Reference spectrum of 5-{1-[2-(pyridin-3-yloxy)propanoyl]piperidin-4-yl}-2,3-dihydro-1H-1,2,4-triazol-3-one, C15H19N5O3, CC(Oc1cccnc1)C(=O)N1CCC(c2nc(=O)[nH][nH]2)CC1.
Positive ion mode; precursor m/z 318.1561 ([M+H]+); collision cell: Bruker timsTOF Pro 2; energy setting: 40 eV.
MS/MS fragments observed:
82.066	13	C5H8N+
96.045	100	C5H6NO+
138.067	10	C6H8N3O+
152.083	6	C7H10N3O+
167.094	59	C7H11N4O+
169.109	45	C7H13N4O+
195.125	62	C9H15N4O+
223.120	11	C10H15N4O2+
